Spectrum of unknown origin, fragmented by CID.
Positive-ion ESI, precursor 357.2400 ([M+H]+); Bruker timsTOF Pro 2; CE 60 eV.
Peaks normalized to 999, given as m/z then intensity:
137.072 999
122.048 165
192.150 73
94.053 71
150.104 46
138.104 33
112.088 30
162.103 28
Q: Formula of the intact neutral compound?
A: C19H28N6O
Q: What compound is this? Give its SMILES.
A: CC(C)c1n[nH]c(C2CN(C(=O)c3cc(C(C)C)[nH]n3)CC2C2CC2)n1
